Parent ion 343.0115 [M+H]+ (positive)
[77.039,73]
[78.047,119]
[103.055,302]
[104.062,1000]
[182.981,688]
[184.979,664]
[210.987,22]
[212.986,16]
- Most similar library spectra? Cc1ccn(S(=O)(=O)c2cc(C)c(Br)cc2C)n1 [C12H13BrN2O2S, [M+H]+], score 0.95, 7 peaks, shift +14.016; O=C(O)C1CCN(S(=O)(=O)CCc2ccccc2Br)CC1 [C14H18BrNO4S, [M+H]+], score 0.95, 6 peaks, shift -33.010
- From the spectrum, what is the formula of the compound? C13H15BrN2O2S
- For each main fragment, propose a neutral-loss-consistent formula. 182.981 C8H8Br+, 104.062 C8H8+, 103.055 C8H7+
- Structure, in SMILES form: c1(C)cc(C)n(S(=O)(=O)c2cc(C)c(Br)cc2C)n1
- Name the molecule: 1-(4-bromo-2,5-dimethylbenzenesulfonyl)-3,5-dimethyl-1H-pyrazole
- Instrument: Bruker timsTOF Pro 2
- Collision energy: 40 eV
- CCS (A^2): 164.5
